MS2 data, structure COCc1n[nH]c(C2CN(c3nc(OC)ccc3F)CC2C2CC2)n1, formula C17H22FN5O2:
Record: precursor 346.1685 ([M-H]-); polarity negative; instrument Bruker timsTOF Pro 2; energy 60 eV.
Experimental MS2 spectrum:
138.067 | 100 / 106.041 | 54 / 171.031 | 51 / 112.020 | 46 / 108.056 | 44 / 219.125 | 43 / 151.031 | 39 / 161.095 | 37
Collision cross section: 188.6
